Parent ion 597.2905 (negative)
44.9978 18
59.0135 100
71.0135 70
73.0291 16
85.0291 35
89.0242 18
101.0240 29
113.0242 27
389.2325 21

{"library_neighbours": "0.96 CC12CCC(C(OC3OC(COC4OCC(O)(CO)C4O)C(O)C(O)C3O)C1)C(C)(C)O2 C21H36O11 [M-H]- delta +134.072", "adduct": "[M+HCOO]-", "neutral_mass": "552.2934", "formula": "C29H44O10", "class": "Steroid lactones", "smiles": "CC12CCC(OC3OC(CO)C(O)C(O)C3O)CC1(O)CCC1C2CCC2(C)C(C3=CC(=O)OC3)CCC12O", "instrument": "Orbitrap ID-X", "collision_energy": "60% (normalized)"}
